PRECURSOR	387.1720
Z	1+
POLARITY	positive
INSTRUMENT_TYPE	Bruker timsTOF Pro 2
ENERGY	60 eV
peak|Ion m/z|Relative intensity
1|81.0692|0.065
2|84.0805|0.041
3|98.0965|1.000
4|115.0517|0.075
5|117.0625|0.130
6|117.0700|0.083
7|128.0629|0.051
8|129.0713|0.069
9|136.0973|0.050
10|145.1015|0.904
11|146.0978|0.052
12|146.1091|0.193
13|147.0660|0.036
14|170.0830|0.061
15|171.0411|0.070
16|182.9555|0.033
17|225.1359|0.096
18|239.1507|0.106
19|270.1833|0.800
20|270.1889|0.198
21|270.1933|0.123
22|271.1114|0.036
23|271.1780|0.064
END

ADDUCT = [M+Na]+
PRECURSOR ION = C19H28N2NaO3S+
FRAGMENTS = 146.1091 C11H14+, 145.1015 C11H13+, 98.0965 C6H12N+
FORMULA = C19H28N2O3S
RDBE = 7
SMILES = CS(=O)(=O)NCC1CCCCN1C(=O)Cc1ccc2c(c1)CCCC2
